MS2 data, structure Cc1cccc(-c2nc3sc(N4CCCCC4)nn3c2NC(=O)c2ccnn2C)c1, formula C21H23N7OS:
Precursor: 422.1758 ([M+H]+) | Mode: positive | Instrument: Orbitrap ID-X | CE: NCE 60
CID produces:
s [30-100%] at m/z 109.0392 [C5H5N2O+].
m [5-30%] at m/z 69.0695 [C5H9+] / 128.0523 / 172.0627.
w [0-5%] at m/z 54.0336 [C3H4N+] / 111.0913.
